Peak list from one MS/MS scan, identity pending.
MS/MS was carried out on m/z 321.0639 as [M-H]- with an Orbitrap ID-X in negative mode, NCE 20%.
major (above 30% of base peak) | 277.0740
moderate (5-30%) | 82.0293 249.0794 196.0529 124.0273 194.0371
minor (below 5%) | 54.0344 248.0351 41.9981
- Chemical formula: C15H15ClN2O4
- Elucidated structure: CCC(NC(=O)c1ncoc1C)(C(=O)O)c1ccc(Cl)cc1
